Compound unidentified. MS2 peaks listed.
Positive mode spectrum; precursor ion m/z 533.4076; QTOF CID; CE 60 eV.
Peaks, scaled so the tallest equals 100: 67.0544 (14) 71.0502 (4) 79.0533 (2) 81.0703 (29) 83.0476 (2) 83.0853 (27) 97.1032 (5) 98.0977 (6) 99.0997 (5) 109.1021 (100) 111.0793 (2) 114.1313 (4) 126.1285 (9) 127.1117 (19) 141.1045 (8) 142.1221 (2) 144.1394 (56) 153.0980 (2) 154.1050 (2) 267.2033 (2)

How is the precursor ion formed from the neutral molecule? [2M+H]+. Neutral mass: 266.1994. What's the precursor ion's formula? C30H53N4O4+. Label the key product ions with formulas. 144.1394 C8H18NO+; 141.1045 C7H13N2O+; 127.1117 C8H15O+; 126.1285 C8H16N+; 109.1021 C8H13+; 83.0853 C6H11+; 81.0703 C6H9+; 67.0544 C5H7+. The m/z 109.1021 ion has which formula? C8H13+. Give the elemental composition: C15H26N2O2. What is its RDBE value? 4. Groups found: urea. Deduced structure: CC(C)C1OCCC1CNC(=O)NC1CC=CCC1.
